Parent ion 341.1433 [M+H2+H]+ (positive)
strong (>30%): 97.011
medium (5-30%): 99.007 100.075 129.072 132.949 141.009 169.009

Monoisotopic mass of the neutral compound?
338.1201
Which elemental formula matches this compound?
C18H18N4OS
Assign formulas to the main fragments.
100.075 C5H10NO+; 97.011 C5H5S+
What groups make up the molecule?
amide; benzene ring; thiophene
Elucidated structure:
CC1c2ccccc2CCN1C(=O)c1cn(Cc2cccs2)nn1
Instrument:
Bruker timsTOF Pro 2
CE:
40 eV
Collision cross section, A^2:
175.9
